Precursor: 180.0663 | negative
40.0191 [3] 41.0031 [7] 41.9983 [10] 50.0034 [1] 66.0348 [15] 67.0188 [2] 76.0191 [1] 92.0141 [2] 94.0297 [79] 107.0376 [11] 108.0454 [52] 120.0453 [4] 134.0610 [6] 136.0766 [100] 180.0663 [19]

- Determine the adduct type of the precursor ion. [M-H]-
- Molecular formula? C9H11NO3
- From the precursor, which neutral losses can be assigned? CO2 (carbon dioxide) to 136.0766
- Structurally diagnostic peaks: 41.9983 = cyanate
- Can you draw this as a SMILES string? CC(C)c1ccc(C(=O)O)c(=O)[nH]1
- Instrument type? Orbitrap ID-X, MSn scans merged into one pseudo-MS2
- Energy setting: merged NCE 20/30/40/60
